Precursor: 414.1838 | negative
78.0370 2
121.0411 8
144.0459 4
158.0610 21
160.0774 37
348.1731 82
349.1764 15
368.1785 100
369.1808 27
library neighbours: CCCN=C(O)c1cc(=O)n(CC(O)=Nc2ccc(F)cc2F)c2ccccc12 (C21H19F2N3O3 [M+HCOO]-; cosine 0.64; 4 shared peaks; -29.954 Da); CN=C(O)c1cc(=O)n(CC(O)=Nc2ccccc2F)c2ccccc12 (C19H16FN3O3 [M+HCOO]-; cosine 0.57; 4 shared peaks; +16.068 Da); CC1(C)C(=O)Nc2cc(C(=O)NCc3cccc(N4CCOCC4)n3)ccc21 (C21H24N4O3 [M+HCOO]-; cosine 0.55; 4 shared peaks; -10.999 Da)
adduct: [M+HCOO]-
formula: C21H24FN3O2
groups: amide, benzene ring, pyridine, piperidine, aryl fluoride
smiles: CC(Cc1ccccc1F)C(=O)NC1CCN(C(=O)c2ccncc2)CC1
instrument: Bruker timsTOF Pro 2
collision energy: stepped 20/40/60 eV
ccs: 201.2
